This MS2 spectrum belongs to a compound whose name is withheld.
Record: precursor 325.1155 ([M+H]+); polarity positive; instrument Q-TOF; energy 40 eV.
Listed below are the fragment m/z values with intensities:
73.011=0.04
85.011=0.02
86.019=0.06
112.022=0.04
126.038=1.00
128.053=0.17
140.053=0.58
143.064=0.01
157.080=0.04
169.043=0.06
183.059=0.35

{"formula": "C14H20N4OS2", "smiles": "Cc1cnc(C(C)CNC(=O)NCc2nc(C)c(C)s2)s1"}
